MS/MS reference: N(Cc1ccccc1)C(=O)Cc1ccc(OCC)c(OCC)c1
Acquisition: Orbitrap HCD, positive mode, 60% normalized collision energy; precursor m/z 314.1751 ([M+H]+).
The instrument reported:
```text
65.0383	3,
91.0539	100,
123.0438	18,
151.0752	5
```
